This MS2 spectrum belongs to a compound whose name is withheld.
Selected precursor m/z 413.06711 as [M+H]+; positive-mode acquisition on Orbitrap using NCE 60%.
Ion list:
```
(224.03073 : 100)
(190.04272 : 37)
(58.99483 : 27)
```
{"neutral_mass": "412.0599", "precursor_ion": "C18H17N6S3+", "fragments": "224.03073 C9H10N3S2+, 190.04272 C9H8N3S+", "formula": "C18H16N6S3", "smiles": "Nc1nc(SCc2nnc(Nc3ccccc3)s2)nc2sc3c(c12)CCC3"}
